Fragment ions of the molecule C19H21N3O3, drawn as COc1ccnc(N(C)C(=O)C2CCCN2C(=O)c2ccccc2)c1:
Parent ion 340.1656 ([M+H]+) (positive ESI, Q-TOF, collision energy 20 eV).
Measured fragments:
strong (>30%): 174.0919 202.0867
medium (5-30%): 105.0342 340.1657
weak (<5%): 139.0870
Collision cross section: 181.8
